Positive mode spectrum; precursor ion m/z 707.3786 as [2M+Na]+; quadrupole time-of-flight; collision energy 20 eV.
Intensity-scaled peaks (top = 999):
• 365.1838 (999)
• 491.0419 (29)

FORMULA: C20H26N2O3
FRAGMENTS: 365.1838 C20H26N2NaO3+
RDBE: 9
